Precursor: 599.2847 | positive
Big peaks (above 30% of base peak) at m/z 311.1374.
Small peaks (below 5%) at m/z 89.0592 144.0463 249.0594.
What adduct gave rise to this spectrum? [2M+Na]+
Write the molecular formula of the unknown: C16H20N2O3
Which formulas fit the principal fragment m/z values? 311.1374 C16H20N2NaO3+
Double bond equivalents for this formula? 8
2D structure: CCC(C)C(NC(=O)c1ccc2[nH]ccc2c1)C(=O)OC
Instrument: Bruker timsTOF Pro 2
Which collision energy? 60 eV
Collision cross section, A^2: 253.2
